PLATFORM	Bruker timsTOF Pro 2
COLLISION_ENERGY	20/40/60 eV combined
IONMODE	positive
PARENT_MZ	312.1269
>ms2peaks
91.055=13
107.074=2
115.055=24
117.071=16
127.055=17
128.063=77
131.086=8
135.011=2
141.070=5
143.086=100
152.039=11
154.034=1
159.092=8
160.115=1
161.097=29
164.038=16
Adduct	[M+H]+
Neutral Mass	311.1191
Formula	C15H21NO4S
Smiles	CCS(=O)(=O)CC(=O)NCC1CCOC1c1ccccc1
